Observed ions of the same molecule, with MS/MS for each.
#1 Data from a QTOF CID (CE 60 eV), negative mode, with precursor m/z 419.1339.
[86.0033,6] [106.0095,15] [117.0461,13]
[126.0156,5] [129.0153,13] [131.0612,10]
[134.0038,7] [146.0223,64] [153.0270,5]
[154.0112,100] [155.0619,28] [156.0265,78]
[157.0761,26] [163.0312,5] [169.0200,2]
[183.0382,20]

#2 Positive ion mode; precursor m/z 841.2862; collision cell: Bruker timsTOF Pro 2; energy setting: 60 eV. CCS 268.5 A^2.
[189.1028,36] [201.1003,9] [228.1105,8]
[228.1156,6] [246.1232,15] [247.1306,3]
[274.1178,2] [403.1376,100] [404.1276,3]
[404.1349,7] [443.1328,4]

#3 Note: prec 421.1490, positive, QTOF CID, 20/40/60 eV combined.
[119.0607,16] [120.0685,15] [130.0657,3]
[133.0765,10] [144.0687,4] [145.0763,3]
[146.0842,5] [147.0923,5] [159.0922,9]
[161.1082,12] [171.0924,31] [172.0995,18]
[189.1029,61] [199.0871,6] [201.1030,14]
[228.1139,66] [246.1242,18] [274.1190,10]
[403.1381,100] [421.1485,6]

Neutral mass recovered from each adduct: 420.1412 from 419.1339 as [M-H]-, 420.1395 from 841.2862 as [2M+H]+, 420.1417 from 421.1490 as [M+H]+.
FORMULA	C20H19F3N4O3
FRAGMENTS	from the [M+H]+ precursor, 403.1381 C20H18F3N4O2+, 246.1242 C13H16N3O2+, 172.0995 C11H12N2+, 120.0685 C7H8N2+, 119.0607 C7H7N2+
SMILES	O=C(CNc1ccccc1N1CCCC1=O)NCC(=O)Nc1ccc(F)c(F)c1F
NAME	2-{[2-(2-oxopyrrolidin-1-yl)phenyl]amino}-N-{[(2,3,4-trifluorophenyl)carbamoyl]methyl}acetamide
